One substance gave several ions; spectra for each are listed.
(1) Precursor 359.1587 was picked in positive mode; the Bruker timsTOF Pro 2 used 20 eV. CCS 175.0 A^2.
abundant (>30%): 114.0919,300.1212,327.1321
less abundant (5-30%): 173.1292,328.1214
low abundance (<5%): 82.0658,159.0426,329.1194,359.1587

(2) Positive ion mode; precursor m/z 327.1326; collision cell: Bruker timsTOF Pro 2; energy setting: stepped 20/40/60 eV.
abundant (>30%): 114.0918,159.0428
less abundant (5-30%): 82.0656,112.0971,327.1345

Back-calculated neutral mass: 358.1514 from 359.1587 as [M+H]+, 358.1515 from 327.1326 as [M+H-CH3OH]+.
1. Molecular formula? C17H21F3N2O3
2. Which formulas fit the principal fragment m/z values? from the [M+H]+ precursor, 327.1321 C16H18F3N2O2+; 300.1212 C15H17F3NO2+; 173.1292 C8H17N2O2+; 114.0919 C6H12NO+
3. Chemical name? 2-(methoxymethyl)-N-methyl-1-{2-[2-(trifluoromethyl)phenyl]acetyl}pyrrolidine-2-carboxamide
4. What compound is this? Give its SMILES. CNC(=O)C1(COC)CCCN1C(=O)Cc1ccccc1C(F)(F)F
